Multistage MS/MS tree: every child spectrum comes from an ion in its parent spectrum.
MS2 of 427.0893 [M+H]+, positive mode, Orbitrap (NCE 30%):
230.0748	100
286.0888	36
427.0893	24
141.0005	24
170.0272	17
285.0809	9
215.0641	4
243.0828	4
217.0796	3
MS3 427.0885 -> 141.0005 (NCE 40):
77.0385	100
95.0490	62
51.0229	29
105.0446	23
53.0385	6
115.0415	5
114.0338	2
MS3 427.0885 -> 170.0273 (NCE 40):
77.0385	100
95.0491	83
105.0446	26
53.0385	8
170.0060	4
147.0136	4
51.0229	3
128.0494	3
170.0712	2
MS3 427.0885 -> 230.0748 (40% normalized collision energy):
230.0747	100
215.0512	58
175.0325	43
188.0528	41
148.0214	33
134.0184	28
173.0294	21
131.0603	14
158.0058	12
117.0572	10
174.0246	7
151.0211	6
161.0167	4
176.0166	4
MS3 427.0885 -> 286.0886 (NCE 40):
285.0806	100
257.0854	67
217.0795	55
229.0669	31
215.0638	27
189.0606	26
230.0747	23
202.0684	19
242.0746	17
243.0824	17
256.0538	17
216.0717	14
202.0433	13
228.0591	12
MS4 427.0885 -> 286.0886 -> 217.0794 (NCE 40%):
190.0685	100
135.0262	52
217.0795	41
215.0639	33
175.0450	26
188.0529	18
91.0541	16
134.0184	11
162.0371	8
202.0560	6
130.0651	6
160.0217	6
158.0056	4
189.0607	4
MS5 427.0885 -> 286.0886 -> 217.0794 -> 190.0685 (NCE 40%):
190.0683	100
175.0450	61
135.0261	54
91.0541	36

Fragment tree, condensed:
C20H19N4O3S2+ -(C14H14N4OS)-> C6H5O2S+
C20H19N4O3S2+ -(C13H11N3OS)-> C7H8NO2S+
C20H19N4O3S2+ -(C8H7NO3S)-> C12H12N3S+
FORMULA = C20H18N4O3S2
SMILES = c1(-c2cccc(-c3noc(CNS(=O)(=O)c4ccccc4)n3)c2)csc(CC)n1
NAME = N-({3-[3-(2-ETHYL-1,3-THIAZOL-4-YL)PHENYL]-1,2,4-OXADIAZOL-5-YL}METHYL)BENZENESULFONAMIDE
